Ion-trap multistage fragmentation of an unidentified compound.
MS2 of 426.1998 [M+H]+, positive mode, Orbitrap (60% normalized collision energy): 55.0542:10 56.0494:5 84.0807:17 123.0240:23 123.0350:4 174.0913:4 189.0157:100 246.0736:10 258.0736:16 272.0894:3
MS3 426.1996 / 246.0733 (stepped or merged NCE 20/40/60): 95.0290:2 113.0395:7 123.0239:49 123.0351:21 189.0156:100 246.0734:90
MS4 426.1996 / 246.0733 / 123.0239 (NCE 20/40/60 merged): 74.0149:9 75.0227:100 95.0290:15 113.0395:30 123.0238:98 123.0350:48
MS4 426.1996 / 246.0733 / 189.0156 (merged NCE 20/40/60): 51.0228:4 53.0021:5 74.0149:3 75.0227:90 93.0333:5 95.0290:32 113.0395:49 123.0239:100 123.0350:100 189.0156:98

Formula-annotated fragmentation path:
C21H27F3N3O3+, minus C10H16N2O gives C11H11F3NO2+, minus C4H7F2NO gives C7H4FO+
C21H27F3N3O3+, minus C10H16N2O gives C11H11F3NO2+, minus C3H7N gives C8H4F3O2+
- Proposed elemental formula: C21H26F3N3O3
- What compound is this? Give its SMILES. O=C(c1ccccc1OC(F)(F)F)N1CCCN(C2CCN(CC3CC3)C2=O)CC1
- Can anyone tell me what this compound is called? 1-(CYCLOPROPYLMETHYL)-3-{4-[2-(TRIFLUOROMETHOXY)BENZOYL]-1,4-DIAZEPAN-1-YL}PYRROLIDIN-2-ONE
